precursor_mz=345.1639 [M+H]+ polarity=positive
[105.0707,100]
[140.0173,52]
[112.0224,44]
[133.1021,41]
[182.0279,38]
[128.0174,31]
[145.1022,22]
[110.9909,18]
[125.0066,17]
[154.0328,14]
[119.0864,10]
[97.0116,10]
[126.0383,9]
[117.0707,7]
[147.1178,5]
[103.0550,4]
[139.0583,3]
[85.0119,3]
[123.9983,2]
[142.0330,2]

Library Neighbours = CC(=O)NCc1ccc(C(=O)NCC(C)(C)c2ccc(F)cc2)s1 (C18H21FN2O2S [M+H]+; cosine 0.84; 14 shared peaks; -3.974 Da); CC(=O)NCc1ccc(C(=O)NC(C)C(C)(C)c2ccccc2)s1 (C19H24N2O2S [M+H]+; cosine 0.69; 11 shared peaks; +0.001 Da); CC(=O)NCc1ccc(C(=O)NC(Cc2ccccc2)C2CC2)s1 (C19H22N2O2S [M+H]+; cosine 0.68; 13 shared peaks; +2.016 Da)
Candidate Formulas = C19H24N2O2S (+2.3 ppm), C16H28ClF3S (+4.0 ppm), C15H28Cl2F2N2 (-9.1 ppm); 64 CHNOPSFCl formulas within 10 ppm
Formula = C19H24N2O2S
Fragments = 140.0173 C6H6NOS+, 133.1021 C10H13+, 112.0224 C5H6NS+
Smiles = CC(=O)NCc1ccc(C(=O)NCC(C)(C)c2ccc(C)cc2)s1
Instrument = Bruker timsTOF Pro 2
Collision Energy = 40 eV
Ccs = 184.9
